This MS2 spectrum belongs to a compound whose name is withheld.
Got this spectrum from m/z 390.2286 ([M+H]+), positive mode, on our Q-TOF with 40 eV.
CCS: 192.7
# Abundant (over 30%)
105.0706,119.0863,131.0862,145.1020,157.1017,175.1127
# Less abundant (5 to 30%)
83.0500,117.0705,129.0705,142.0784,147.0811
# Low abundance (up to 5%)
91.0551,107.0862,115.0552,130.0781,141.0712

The [M+H]+ assignment implies a neutral mass of 390.2286 - 1.0073 = 389.2213 Da.
Formula: C22H31NO5, +2.8 ppm, RDBE 8 (one of 47 candidates at 10 ppm).
Taking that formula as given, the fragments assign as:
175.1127 C12H15O+, loss of C10H17NO4
157.1017 C12H13+, loss of C10H19NO5
147.0811 C10H11O+, loss of C12H21NO4
145.1020 C11H13+, loss of C11H19NO5
142.0784 C11H10+, loss of C11H22NO5
131.0862 C10H11+, loss of C12H21NO5
119.0863 C9H11+, loss of C13H21NO5
117.0705 C9H9+, loss of C13H23NO5
105.0706 C8H9+, loss of C14H23NO5
Interpreted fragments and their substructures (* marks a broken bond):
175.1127 *C1(c2ccccc2C)CCOCC1
Structure: O=C(NCC(CC1CCOCC1)C(=O)O)C1(c2ccccc2C)CCOCC1 (C22H31NO5).
